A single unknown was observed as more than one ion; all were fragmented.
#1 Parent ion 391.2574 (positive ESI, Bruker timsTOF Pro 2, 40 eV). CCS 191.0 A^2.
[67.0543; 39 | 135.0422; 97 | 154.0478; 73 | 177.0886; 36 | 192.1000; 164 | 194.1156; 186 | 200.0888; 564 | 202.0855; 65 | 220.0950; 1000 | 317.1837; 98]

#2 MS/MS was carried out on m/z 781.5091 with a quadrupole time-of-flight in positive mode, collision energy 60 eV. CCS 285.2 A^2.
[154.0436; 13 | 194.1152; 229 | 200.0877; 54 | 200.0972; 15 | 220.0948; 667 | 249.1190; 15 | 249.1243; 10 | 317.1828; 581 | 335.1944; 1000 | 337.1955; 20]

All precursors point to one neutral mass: 390.2501 from 391.2574 as [M+H]+; 390.2509 from 781.5091 as [2M+H]+.
formula	C20H33F3N2O2
fragments	from the [2M+H]+ precursor, 335.1944 C16H26F3N2O2+; 220.0948 C10H13F3NO+; 200.0877 C10H12F2NO+; 194.1152 C9H15F3N+
smiles	CC(C)(C)OC1CC(CCNC(=O)N2CCC(C(F)(F)F)C3(CCC3)C2)C1
